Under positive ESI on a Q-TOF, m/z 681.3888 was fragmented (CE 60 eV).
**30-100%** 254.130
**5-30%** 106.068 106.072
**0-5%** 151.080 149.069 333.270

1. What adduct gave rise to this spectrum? [2M+H]+
2. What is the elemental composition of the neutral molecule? C19H24N4O2
3. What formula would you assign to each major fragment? 254.130 C15H16N3O+
4. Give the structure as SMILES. O=C(Nc1ccc(CN2CCOCC2)cc1)c1[nH]nc2c1CCCC2
